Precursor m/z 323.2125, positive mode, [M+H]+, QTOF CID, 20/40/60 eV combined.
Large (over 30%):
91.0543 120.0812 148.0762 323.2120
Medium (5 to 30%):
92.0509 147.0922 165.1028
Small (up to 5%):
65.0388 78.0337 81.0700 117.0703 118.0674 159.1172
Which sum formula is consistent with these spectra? C21H26N2O. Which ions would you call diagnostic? 91.0543 = benzyl/tropylium. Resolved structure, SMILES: O=C(CCCc1ccccn1)NC1(Cc2ccccc2)CCCC1.
